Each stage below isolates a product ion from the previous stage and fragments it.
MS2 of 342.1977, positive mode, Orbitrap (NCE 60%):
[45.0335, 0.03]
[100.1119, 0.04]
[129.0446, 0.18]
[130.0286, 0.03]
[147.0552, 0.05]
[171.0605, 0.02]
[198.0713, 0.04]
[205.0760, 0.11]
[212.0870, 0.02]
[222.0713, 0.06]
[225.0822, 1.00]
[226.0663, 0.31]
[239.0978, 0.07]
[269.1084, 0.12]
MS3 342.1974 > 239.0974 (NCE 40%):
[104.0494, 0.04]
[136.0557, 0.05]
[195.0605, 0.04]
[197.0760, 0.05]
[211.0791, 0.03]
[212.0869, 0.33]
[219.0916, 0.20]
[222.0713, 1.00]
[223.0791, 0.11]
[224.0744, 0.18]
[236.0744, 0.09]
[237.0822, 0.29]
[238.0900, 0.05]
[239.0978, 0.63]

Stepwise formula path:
C20H25FN3O+ -(C5H13NO)-> C15H12FN2+
- Ionized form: [M+H]+
- MolecularFormula: C20H24FN3O
- Structure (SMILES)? c1cccc2c1NC(c1cccc(F)c1)N(CCN(CC)CC)C2=O
